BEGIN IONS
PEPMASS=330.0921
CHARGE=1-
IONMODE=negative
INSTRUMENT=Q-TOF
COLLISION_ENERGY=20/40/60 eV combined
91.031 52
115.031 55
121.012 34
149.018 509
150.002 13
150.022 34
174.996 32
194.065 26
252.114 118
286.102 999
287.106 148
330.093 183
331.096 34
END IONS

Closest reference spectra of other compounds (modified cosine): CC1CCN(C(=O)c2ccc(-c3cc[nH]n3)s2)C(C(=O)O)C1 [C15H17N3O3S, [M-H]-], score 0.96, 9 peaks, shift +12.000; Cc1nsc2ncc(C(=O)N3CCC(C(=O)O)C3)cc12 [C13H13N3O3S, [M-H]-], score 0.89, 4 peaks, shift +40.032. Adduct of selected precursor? [M-H]-. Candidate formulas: C16H14F5NO (-0.5 ppm), C16H17N3O3S (+0.9 ppm), C14H19FNO5P (+2.7 ppm), C19H13F4N (+2.9 ppm), C18H15F2NO3 (-7.9 ppm); 65 CHNOPSFCl formulas within 10 ppm. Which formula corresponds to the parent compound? C16H17N3O3S. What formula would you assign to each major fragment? 286.102 C15H16N3OS-, 174.996 C8H3N2OS-, 149.018 C7H5N2S-. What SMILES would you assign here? O=C(O)C1C2CCCC2CN1C(=O)c1ccc(-c2cc[nH]n2)s1.
